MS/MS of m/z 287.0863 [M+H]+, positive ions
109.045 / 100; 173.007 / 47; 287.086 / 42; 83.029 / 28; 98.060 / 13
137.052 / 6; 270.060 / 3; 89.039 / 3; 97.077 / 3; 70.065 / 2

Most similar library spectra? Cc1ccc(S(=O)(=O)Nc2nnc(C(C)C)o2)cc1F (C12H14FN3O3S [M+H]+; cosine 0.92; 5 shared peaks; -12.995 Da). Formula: C12H15FN2O3S. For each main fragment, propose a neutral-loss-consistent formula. 270.060 C12H13FNO3S+, 173.007 C7H6FO2S+, 109.045 C7H6F+, 98.060 C5H8NO+, 89.039 C7H5+. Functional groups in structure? lactam, sulfonamide, benzene ring, aryl fluoride. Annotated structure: Cc1cc(S(=O)(=O)NC2CCC(=O)NC2)ccc1F. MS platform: Bruker timsTOF Pro 2. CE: stepped 20/40/60 eV. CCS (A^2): 166.0.
